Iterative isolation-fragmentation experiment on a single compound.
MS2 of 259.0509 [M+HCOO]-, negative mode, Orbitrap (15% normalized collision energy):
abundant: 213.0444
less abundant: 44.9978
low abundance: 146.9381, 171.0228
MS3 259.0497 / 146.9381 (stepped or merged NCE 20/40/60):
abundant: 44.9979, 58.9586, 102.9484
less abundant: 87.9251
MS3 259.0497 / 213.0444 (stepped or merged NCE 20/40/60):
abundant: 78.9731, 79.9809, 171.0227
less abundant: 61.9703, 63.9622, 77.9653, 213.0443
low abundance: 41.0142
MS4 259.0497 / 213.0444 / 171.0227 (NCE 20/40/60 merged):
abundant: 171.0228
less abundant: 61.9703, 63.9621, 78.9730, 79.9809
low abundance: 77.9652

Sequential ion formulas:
C8H11N4O4S-, minus CH2O2 gives C7H9N4O2S-, minus CH2N2 gives C6H7N2O2S-
Neutral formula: C7H10N4O2S. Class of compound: Benzene and substituted derivatives / Benzenesulfonamides. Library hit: sulfaguanidine. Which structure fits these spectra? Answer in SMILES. NC(N)=NS(=O)(=O)c1ccc(N)cc1.
